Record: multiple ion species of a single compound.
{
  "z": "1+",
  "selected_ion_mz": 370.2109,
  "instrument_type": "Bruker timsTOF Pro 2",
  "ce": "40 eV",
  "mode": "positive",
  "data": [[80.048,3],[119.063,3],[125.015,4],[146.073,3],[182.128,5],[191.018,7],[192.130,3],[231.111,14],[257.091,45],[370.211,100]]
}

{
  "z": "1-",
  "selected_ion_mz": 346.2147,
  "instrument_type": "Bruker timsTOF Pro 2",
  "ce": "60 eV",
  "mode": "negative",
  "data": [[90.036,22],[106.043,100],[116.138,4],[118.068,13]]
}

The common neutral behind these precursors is 347.2217 from 370.2109 as [M+Na]+; 347.2220 from 346.2147 as [M-H]-.
{"formula": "C19H29N3O3", "fragments": "from the [M+Na]+ precursor, 257.091 C12H14N2NaO3+", "smiles": "COc1ccccc1CCNC(=O)CNC(=O)NC1CCC(C)CC1"}
